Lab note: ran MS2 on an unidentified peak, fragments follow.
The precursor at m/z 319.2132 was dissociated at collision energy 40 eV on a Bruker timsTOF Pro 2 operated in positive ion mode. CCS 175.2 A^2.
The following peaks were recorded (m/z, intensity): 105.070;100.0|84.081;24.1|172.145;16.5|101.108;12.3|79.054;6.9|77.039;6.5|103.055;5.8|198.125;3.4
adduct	[M+H]+
formula	C17H26N4O2
smiles	CC(NC(N)=O)C(=O)NC1CCN(C(C)c2ccccc2)CC1
name	2-(carbamoylamino)-N-[1-(1-phenylethyl)piperidin-4-yl]propanamide
